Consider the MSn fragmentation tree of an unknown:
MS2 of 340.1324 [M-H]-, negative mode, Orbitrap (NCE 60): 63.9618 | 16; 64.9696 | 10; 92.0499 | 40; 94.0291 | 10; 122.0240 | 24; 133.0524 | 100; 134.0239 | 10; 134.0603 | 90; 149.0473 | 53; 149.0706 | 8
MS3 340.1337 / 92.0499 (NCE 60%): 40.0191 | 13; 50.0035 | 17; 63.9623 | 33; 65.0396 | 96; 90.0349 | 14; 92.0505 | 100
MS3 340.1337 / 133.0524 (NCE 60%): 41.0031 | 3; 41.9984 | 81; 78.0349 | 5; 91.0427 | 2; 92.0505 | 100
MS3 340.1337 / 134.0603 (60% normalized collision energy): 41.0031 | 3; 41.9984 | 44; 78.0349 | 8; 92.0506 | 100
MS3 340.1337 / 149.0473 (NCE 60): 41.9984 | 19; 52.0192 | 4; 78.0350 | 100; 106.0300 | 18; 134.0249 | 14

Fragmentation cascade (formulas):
C15H22N3O4S-, minus C9H16N2O4S gives C6H6N-
C15H22N3O4S-, minus C7H15N2O3S gives C8H7NO-
C15H22N3O4S-, minus C7H14N2O3S gives C8H8NO-
Neutral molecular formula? C15H23N3O4S. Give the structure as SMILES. CC(=O)Nc1ccc(S(=O)(=O)NCCCN2CCOCC2)cc1.
